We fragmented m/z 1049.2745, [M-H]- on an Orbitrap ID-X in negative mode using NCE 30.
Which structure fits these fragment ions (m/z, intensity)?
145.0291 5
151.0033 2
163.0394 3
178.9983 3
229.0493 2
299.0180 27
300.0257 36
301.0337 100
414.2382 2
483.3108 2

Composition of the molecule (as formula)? C47H54O27. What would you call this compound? Camelliquercetiside A. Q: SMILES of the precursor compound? CC1OC(OCC2OC(Oc3c(-c4ccc(O)c(O)c4)oc4cc(O)cc(O)c4c3=O)C(OC(=O)C=Cc3ccc(O)cc3)C(OC3OCC(O)C(O)C3O)C2O)C(O)C(OC2OC(CO)C(O)C(O)C2O)C1O.
